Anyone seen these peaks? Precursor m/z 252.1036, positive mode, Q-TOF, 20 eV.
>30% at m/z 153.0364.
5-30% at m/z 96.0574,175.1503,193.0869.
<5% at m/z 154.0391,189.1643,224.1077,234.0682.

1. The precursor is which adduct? [M+H-H2O]+
2. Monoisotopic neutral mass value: 269.1063
3. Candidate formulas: C13H16FNO4 (+2.1 ppm), C11H21F2NS2 (-5.4 ppm), C11H13F2N5O (-7.2 ppm), C8H19N3O5S (+8.7 ppm); 19 CHNOPSFCl formulas within 10 ppm
4. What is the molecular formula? C13H16FNO4
5. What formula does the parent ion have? C13H15FNO3+
6. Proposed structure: O=C(O)C(C)(C)CNC(=O)c1ccc(F)c(OC)c1
